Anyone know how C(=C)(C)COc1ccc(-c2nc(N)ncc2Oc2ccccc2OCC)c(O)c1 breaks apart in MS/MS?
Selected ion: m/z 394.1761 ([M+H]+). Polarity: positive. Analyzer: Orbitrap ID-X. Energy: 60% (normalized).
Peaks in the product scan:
**Mid (5-30%)** 136.0502 200.1067 201.0529 [C10H7N3O2+] 214.0971 [C12H12N3O+] 228.0763 [C12H10N3O2+] 230.0920 [C12H12N3O2+] 252.0761 [C14H10N3O2+] 254.0918 [C14H12N3O2+] 256.1076 [C14H14N3O2+]
**High (30-100%)** 81.0331 [C5H5O+] 109.0280 [C6H5O2+] 202.0607 [C10H8N3O2+] 224.0815 [C13H10N3O+] 241.0841 242.0919 [C13H12N3O2+] 270.1234
